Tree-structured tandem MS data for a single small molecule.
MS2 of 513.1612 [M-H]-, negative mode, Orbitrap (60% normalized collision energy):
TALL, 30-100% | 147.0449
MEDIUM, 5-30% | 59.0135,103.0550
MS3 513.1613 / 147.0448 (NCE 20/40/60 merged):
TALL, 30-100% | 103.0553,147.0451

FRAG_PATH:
C23H29O13-, minus C14H22O11 gives C9H7O2-
1. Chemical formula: C23H30O13
2. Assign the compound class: Cinnamic acid esters
3. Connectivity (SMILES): C(OC(C)=O)C1OC(OC2(CO)OC(CO)C(OC(=O)C=Cc3ccccc3)C2O)C(O)C(O)C1O
